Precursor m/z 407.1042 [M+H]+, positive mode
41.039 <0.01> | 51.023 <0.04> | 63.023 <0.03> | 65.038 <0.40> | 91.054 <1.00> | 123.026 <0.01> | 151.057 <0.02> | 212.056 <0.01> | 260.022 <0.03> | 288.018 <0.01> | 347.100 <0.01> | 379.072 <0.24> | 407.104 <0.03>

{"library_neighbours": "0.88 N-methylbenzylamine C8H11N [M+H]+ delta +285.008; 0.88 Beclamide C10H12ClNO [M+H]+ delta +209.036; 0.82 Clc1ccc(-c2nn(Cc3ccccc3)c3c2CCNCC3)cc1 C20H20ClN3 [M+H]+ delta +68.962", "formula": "C20H17F3N2O2S", "fragments": "379.072 C18H14F3N2O2S+; 260.022 C10H7F3N2OS+; 91.054 C7H7+; 65.038 C5H5+; 63.023 C5H3+", "name": "BETP", "smiles": "CC[S+]([O-])c1nc(-c2cccc(OCc3ccccc3)c2)cc(C(F)(F)F)n1", "instrument": "Orbitrap ID-X, MSn scans merged into one pseudo-MS2", "collision_energy": "NCE 20/30/40/60 merged"}
